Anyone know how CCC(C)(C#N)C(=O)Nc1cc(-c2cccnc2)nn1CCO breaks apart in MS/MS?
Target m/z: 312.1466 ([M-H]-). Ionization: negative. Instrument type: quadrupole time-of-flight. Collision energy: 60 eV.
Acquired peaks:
strong (>30%): 158.0596 185.0458 171.0672
medium (5-30%): 169.0528 173.0835 80.0520 199.0634 144.0575 201.0759 129.0458 183.0677
weak (<5%): 141.0457 144.0535 82.0655 102.0354 90.0338 103.0303
CCS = 178.9
